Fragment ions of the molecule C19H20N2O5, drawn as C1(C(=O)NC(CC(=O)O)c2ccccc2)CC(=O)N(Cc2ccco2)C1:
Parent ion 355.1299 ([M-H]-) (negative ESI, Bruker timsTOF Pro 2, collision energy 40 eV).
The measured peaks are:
m/z 70.030:4.2; 98.025:100.0; 103.055:3.1; 110.025:3.7; 127.051:12.1; 164.073:3.9; 189.067:2.0; 207.077:6.5.
